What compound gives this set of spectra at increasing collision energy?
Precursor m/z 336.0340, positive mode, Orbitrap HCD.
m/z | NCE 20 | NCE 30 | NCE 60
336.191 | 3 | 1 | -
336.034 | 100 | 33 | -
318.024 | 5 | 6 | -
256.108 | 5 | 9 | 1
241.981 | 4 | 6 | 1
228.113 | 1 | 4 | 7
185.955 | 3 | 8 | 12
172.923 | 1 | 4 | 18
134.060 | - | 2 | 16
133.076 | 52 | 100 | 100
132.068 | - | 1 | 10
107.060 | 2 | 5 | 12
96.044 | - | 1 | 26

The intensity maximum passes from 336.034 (C14H15BrN3O2+) at low energy to 133.076 (C8H9N2+) at high energy.
Question: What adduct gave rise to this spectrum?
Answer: [M+H]+
Question: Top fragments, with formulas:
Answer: 185.955 C6H5BrNO+; 172.923 C5H2BrO2+; 134.060 C8H8NO+; 133.076 C8H9N2+; 107.060 C6H7N2+; 96.044 C5H6NO+
Question: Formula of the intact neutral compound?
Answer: C14H14BrN3O2
Question: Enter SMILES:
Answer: CN(C(=O)c1ccc(Br)o1)C1CN(c2ccccn2)C1
